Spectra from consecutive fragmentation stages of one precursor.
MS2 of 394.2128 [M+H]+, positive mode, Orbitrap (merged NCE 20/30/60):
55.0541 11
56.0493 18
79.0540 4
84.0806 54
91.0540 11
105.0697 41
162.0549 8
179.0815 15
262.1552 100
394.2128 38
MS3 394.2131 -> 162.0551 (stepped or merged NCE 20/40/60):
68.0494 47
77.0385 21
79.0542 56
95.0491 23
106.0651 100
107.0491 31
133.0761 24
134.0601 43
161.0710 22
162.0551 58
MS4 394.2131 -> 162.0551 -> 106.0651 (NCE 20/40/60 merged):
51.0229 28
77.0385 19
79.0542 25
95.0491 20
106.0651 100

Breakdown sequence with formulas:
C23H28N3O3+ -(C14H20N2O)-> C9H8NO2+ -(C2O2)-> C7H8N+
Q: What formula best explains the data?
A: C23H27N3O3
Q: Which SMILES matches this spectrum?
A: O=C(NC1CCN(C(=O)CCc2ccccc2)CC1)c1cc(C2CC2)[nH]c(=O)c1
